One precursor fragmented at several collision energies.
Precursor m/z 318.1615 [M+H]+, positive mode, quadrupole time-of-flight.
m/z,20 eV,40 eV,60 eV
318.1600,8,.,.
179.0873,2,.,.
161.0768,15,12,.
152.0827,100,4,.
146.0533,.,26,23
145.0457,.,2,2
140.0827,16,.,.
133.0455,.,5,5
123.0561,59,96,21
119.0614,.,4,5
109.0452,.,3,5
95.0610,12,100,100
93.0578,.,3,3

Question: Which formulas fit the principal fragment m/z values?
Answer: 161.0768 C11H10F+; 146.0533 C10H7F+
Question: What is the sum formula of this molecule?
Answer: C17H20FN3O2
Question: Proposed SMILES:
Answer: Cc1cc(CC(=O)NCC2CCOC2c2ccc(F)cc2)n[nH]1
Question: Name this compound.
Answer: N-{[(2R,3S)-2-(4-fluorophenyl)oxolan-3-yl]methyl}-2-(5-methyl-1H-pyrazol-3-yl)acetamide
